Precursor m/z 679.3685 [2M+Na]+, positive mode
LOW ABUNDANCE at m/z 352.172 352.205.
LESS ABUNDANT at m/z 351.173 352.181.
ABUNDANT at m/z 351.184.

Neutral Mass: 328.1899
Formula: C18H24N4O2
Instrument: Bruker timsTOF Pro 2
Collision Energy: 20 eV
Ccs: 247.7
